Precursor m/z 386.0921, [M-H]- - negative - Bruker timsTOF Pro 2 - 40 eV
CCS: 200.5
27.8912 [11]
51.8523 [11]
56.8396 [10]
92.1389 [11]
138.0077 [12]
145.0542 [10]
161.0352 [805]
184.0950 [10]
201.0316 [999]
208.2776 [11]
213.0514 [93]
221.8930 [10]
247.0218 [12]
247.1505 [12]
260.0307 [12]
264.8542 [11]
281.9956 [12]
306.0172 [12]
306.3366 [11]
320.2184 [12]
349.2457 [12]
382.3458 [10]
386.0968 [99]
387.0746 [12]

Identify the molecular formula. C19H18ClN3O4. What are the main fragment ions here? 161.0352 C8H5N2O2-. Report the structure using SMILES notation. c1(Cl)ccc(CN(CCO)C(=O)Cn2c(=O)[nH]c(=O)c3ccccc32)cc1.
